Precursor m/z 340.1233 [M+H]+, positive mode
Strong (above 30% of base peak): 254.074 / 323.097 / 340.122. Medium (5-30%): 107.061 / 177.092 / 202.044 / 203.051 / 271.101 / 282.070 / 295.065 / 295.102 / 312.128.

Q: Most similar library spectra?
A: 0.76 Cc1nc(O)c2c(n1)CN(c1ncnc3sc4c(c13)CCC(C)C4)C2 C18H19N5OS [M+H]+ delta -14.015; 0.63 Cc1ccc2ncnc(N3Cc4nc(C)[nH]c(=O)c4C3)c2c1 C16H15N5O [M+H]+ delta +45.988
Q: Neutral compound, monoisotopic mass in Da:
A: 339.1154
Q: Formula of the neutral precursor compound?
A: C17H17N5OS
Q: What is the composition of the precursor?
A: C17H18N5OS+
Q: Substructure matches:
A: thiophene, pyrimidine
Q: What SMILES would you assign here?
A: Cc1nc(O)c2c(n1)CN(c1ncnc3sc4c(c13)CCCC4)C2
Q: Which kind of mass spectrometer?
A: Bruker timsTOF Pro 2
Q: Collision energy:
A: 40 eV
Q: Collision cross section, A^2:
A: 182.1
